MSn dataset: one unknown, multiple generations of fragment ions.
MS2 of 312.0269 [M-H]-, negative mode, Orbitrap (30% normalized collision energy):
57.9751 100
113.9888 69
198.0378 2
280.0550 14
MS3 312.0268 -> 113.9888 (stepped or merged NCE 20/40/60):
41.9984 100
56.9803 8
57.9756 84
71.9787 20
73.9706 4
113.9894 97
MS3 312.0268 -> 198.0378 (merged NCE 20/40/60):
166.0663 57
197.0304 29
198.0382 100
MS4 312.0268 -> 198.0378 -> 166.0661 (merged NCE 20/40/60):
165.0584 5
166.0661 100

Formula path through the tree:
C15H10N3OS2- -(C12H8NS)-> C3H2N2OS-
C15H10N3OS2- -(C3H2N2OS)-> C12H8NS- -(S)-> C12H8N-
{"formula": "C15H11N3OS2", "smiles": "o1c(CN2c3ccccc3Sc3ccccc32)n[nH]c1=S"}
